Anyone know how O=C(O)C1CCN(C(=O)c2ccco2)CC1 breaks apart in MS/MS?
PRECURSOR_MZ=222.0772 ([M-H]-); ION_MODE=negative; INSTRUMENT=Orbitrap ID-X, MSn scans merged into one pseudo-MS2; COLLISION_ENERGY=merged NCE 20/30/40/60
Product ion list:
222.0764 Th, 98
178.0869 Th, 100
150.0921 Th, 6
149.0605 Th, 3
148.0764 Th, 3
118.0296 Th, 3
95.0137 Th, 6
94.0059 Th, 8
90.0348 Th, 2
67.0187 Th, 30
66.0110 Th, 67
49.0082 Th, 5
41.9983 Th, 2
41.0031 Th, 6
